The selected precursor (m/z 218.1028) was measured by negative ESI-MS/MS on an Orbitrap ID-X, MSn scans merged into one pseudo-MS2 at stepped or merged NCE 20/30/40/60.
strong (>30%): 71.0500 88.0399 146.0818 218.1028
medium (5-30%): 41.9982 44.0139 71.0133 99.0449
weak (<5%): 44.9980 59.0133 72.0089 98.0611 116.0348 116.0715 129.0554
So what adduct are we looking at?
[M-H]-
Anyone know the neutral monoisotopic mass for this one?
219.1107
Which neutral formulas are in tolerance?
C9H17NO5 (-2.7 ppm), C5H13F4N5 (-2.9 ppm), C10H18FNOS (+3.5 ppm)
Determine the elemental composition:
C9H17NO5
Formula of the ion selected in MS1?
C9H16NO5-
Label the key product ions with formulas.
146.0818 C6H12NO3-, 88.0399 C3H6NO2-, 71.0500 C4H7O-, 44.0139 CH2NO-, 41.9982 CNO-
Assign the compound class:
Alcohols and polyols
Identify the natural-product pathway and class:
Amino acids and Peptides > Small peptides > Dipeptides
Translate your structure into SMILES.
CC(C)(CO)C(O)C(=O)NCCC(=O)O
Identify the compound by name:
pantothenic acid
